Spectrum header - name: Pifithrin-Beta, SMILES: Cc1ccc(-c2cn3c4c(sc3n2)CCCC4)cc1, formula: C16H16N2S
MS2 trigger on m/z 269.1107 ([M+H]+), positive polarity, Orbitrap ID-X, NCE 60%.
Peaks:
peak 241.079 100
peak 269.111 28
peak 157.076 8
peak 79.054 7
peak 131.073 6
peak 105.070 6
peak 227.076 5
peak 117.057 5
